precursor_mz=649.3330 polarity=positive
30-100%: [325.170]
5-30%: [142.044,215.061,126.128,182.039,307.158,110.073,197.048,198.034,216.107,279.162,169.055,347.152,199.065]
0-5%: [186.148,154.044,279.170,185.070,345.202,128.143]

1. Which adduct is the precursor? [2M+H]+
2. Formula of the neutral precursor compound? C15H24N4O2S
3. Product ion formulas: 307.158 C15H23N4OS+; 182.039 C7H8N3OS+; 142.044 C5H8N3S+; 126.128 C8H16N+; 110.073 C5H8N3+
4. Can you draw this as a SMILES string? CC1CCCC(NC(=O)C[S+]([O-])c2n[nH]c(C3CC3)n2)C1C
5. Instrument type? Bruker timsTOF Pro 2
6. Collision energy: 40 eV
7. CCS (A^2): 253.2
